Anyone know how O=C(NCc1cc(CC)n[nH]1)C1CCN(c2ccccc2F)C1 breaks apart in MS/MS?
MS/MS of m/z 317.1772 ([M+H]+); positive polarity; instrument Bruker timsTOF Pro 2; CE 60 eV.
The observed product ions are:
95.030;340(C6H4F+) 102.034;69(C7H4N+) 109.045;69(C7H6F+) 109.076;558(C6H9N2+) 115.055;68(C9H7+) 122.040;1000(C7H5FN+) 162.072;130(C10H9FN+) 164.087;255(C10H11FN+)
